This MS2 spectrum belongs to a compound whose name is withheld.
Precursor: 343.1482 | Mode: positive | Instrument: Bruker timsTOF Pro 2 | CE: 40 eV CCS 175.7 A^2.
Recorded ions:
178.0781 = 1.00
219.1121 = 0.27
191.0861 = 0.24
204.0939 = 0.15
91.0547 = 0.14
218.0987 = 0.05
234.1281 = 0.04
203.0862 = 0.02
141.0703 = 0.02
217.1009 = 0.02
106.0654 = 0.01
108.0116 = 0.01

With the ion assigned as [M+H]+, the free molecule has mass 343.1482 - 1.0073 = 342.1409.
formula_candidates=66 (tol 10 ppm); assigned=C19H22N2O2S; error=+2.1 ppm; rdbe=10
Explaining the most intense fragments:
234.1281 C17H16N+, loss of C2H7NO2S
204.0939 C16H12+, loss of C3H11N2O2S
191.0861 C15H11+, loss of C4H12N2O2S
178.0781 C14H10+, loss of C5H13N2O2S
91.0547 C7H7+, loss of C12H16N2O2S; benzyl/tropylium
What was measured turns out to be CN(C)S(=O)(=O)NCC1CC2c3ccccc3C1c1ccccc12, i.e. C19H22N2O2S.
